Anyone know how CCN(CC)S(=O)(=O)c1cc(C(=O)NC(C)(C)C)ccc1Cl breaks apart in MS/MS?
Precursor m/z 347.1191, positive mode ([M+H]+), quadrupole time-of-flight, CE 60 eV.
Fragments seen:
over 30%	72.081 [C4H10N+] / 99.000 / 108.984 [C6H2Cl+] / 126.011 [C6H5ClN+] / 136.979 [C7H2ClO+] / 137.987 [C7H3ClO+] / 155.014 / 183.032
